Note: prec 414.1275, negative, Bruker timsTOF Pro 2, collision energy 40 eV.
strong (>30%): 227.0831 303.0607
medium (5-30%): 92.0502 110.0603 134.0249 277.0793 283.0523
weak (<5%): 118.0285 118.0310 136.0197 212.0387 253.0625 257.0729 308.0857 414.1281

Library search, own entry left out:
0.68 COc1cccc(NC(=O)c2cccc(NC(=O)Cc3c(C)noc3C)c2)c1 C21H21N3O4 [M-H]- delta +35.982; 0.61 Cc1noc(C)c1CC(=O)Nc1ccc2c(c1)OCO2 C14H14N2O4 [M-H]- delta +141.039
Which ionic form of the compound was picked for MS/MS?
[M-H]-
Q: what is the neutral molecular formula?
C21H19F2N3O4
Which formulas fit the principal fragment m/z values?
227.0831 C13H11N2O2-, 134.0249 C7H4NO2-, 110.0603 C6H8NO-
Structure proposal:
Cc1noc(C)c1CC(=O)Nc1cccc(C(=O)Nc2cccc(OC(F)F)c2)c1
